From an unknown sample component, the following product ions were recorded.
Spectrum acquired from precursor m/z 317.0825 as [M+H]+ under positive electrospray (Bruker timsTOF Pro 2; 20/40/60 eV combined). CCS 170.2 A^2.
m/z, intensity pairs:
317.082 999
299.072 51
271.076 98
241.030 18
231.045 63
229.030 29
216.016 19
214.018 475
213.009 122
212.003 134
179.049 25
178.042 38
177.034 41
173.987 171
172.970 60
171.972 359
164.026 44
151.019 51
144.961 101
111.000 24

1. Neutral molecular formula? C14H18Cl2N2O2
2. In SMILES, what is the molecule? CC(C)(O)C(=O)NC1CCN(c2ccc(Cl)cc2Cl)C1
